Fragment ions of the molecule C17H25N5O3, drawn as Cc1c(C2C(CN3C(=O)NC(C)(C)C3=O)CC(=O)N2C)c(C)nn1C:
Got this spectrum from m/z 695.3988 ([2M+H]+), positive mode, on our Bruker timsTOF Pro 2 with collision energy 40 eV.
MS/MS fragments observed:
strong (>30%): 110.0604 238.1193 348.2034
medium (5-30%): 220.1449
weak (<5%): 111.0919 289.1673
CCS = 262.6
